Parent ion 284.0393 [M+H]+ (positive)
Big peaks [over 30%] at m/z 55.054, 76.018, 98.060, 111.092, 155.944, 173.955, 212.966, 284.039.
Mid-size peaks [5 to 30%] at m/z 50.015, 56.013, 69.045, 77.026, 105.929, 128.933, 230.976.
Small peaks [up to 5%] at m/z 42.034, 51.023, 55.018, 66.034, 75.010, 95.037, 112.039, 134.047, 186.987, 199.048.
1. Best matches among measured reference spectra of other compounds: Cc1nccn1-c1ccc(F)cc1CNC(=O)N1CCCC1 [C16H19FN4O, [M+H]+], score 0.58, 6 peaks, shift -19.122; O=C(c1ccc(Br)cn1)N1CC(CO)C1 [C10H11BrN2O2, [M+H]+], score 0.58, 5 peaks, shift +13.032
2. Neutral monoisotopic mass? 283.0320
3. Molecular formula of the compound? C11H14BrN3O
4. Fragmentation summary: 212.966 C7H6BrN2O+; 155.944 C5H3BrN+; 111.092 C6H11N2+; 98.060 C5H8NO+; 76.018 C5H2N+; 69.045 C3H5N2+; 56.013 C2H2NO+; 55.054 C4H7+
5. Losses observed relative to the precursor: C4H9N (pyrrolidine) to 212.966
6. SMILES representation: CN(C(=O)N1CCCC1)c1ccc(Br)cn1
7. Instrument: Orbitrap ID-X, MSn scans merged into one pseudo-MS2
8. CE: NCE 20/30/40/60 merged
